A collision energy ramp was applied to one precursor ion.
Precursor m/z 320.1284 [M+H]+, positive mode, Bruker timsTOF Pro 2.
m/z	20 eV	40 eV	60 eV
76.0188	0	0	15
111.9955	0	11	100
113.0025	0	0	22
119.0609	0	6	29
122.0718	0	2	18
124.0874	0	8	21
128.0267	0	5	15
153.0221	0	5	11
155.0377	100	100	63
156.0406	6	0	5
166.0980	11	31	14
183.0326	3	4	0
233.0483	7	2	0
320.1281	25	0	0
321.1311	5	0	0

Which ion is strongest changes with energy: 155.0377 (C7H8ClN2+) at the low end, 111.9955 (C5H3ClN+) at the high end.
formula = C15H18ClN5O
smiles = CN(C)c1nccc(C2CN(c3ccc(Cl)cn3)CCO2)n1
